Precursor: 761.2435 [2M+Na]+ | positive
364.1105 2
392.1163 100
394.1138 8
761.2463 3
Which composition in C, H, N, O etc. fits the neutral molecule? C18H19N5O2S. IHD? 12. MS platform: Bruker timsTOF Pro 2. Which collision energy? 20 eV. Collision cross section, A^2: 259.6.
